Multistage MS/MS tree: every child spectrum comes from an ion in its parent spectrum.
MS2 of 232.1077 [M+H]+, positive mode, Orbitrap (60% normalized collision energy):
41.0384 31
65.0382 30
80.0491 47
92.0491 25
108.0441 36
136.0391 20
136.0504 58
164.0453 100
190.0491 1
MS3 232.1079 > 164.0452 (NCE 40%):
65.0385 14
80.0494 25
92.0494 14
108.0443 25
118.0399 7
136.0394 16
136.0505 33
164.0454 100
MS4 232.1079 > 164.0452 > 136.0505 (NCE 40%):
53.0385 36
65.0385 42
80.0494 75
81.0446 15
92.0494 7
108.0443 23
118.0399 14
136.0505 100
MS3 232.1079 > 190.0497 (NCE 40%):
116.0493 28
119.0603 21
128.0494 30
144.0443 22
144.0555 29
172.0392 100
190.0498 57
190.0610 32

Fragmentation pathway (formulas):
C12H14N3O2+ -(C5H8)-> C7H6N3O2+ -(CO)-> C6H6N3O+
What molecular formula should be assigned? C12H13N3O2. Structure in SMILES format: CC(C1CC1)n1ncc2cc(C(=O)O)cnc21.
